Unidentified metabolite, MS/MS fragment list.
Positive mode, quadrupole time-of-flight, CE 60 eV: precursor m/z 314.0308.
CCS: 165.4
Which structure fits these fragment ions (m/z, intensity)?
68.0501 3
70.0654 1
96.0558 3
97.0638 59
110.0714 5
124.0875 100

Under [M+H]+, neutral M equals 314.0308 - 1.0073 = 313.0235 Da.
The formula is C12H13BrFN3O (+2.9 ppm, RDBE 7).
Annotated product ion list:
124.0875 C6H10N3+, loss of C6H4BrFO
110.0714 C5H8N3+, loss of C7H6BrFO
Q: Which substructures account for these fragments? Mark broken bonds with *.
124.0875 *Cc1nnc(C)n1CC
110.0714 *c1nnc(C)n1CC
The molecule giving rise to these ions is c1(OCc2nnc(C)n2CC)cc(F)cc(Br)c1 (C12H13BrFN3O).
